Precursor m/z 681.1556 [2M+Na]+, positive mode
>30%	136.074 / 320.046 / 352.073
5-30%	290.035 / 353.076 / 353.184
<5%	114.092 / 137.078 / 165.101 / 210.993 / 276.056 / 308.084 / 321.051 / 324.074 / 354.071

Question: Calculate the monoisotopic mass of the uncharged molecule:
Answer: 329.0830
Question: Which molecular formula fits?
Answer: C15H17ClFNO4
Question: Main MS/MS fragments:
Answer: 290.035 C13H11ClFNNaO2+; 136.074 C6H11NNaO+; 114.092 C6H12NO+
Question: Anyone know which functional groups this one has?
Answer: carboxylic acid; amide; methoxy; benzene ring; pyrrolidine; aryl fluoride; aryl chloride
Question: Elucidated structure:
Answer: COCC1(C(=O)O)CCCN1C(=O)c1ccc(C)c(Cl)c1F
Question: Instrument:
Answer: Bruker timsTOF Pro 2
Question: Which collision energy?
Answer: 60 eV
Question: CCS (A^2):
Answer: 247.8
